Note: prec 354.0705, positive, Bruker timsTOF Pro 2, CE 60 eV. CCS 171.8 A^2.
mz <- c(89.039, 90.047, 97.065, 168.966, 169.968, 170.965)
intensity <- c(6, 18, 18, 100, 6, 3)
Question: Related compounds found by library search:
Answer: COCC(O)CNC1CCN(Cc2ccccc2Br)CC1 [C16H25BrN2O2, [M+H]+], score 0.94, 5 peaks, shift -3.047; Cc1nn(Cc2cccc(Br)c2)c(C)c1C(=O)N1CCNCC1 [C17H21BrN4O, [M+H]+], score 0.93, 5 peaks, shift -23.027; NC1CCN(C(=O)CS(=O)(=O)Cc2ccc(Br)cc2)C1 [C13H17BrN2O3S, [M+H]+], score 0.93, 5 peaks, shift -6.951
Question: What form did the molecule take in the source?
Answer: [M+H]+
Question: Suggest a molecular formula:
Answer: C16H20BrNO3
Question: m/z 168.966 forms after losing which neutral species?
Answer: C9H15NO3
Question: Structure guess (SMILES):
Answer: CC1(C)CC1C(=O)N(CCC(=O)O)Cc1cccc(Br)c1
